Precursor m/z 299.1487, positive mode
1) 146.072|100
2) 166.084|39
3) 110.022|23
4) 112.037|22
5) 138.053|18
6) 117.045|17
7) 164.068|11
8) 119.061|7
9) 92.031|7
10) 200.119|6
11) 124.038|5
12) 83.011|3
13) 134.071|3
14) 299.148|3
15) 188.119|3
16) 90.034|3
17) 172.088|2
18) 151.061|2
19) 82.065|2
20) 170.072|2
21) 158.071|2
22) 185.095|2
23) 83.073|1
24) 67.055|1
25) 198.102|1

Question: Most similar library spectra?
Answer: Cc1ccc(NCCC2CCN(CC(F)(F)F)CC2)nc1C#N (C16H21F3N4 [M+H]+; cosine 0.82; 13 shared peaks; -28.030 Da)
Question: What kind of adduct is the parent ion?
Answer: [M+H]+
Question: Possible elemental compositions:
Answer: C14H17F3N4 (+3.0 ppm), C8H19FN6O5 (+4.5 ppm), C13H27FO2S2 (-7.5 ppm); 29 CHNOPSFCl formulas within 10 ppm
Question: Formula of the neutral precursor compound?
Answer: C14H17F3N4
Question: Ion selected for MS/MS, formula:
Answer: C14H18F3N4+
Question: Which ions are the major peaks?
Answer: 166.084 C7H11F3N+, 146.072 C8H8N3+, 138.053 C5H7F3N+, 112.037 C3H5F3N+, 110.022 C3H3F3N+
Question: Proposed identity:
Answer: 2-methyl-6-({[1-(2,2,2-trifluoroethyl)pyrrolidin-3-yl]methyl}amino)pyridine-3-carbonitrile
Question: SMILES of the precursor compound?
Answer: Cc1nc(NCC2CCN(CC(F)(F)F)C2)ccc1C#N
Question: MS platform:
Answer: Bruker timsTOF Pro 2
Question: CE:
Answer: 40 eV
Question: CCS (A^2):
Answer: 165.3
